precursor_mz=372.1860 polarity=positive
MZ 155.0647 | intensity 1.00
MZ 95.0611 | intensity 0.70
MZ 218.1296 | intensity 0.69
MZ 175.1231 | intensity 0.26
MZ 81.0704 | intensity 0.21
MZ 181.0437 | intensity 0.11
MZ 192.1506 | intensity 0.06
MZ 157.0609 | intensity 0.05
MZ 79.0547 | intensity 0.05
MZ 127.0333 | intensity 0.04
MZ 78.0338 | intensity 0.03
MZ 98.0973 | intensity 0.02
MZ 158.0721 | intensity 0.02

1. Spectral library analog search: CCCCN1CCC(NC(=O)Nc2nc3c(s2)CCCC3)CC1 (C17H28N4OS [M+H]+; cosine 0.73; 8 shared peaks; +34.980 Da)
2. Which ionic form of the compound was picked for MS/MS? [M+H]+
3. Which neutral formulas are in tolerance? C19H25N5OS (+2.0 ppm), C11H21F4N9O (-4.8 ppm), C14H25F4N5S (+5.5 ppm), C8H22F5N9O2 (-7.9 ppm); 56 CHNOPSFCl formulas within 10 ppm
4. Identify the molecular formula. C19H25N5OS
5. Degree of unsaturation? 10
6. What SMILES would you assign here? c12sc(NC(=O)NC3CCC(Nc4ccccn4)CC3)nc1CCCC2
7. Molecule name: 1-[(1r,4r)-4-[(pyridin-2-yl)amino]cyclohexyl]-3-(4,5,6,7-tetrahydro-1,3-benzothiazol-2-yl)urea
8. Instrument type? Bruker timsTOF Pro 2
9. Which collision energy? 40 eV
10. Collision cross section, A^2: 195.6
